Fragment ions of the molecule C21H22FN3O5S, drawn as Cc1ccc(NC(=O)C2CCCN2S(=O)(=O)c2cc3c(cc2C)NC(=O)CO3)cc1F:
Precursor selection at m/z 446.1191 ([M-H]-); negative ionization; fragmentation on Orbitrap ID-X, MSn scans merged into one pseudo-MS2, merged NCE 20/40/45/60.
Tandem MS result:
strong (>30%): 93.0346 120.0455 124.0568 132.0455 134.0612 161.0481 162.0561 176.0353 177.0430
medium (5-30%): 41.9984 107.0503 134.0248 148.0404 221.1095 226.0172 446.1193
